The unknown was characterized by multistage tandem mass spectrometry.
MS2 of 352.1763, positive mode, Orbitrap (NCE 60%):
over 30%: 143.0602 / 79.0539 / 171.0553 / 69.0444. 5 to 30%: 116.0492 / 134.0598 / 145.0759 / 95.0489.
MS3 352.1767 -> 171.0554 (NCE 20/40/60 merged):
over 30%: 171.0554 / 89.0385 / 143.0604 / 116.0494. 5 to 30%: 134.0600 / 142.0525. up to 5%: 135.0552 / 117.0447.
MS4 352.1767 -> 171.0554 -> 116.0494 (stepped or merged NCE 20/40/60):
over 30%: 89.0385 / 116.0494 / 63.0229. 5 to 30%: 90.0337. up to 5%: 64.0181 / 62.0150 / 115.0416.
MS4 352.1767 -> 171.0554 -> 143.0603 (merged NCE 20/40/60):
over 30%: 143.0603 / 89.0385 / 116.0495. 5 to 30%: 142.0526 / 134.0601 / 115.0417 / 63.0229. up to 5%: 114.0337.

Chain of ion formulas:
C19H22N5O2+ -(C9H15N3O)-> C10H7N2O+ -(C2HNO)-> C8H6N+
C19H22N5O2+ -(C9H15N3O)-> C10H7N2O+ -(CO)-> C9H7N2+
adduct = [M+H]+
formula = C19H21N5O2
smiles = O=C(NC1CC(Cn2cccn2)CC1O)c1cccc(-c2ccn[nH]2)c1
name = rac-N-[(1R,2R)-2-hydroxy-4-[(1H-pyrazol-1-yl)methyl]cyclopentyl]-3-(1H-pyrazol-3-yl)benzamide
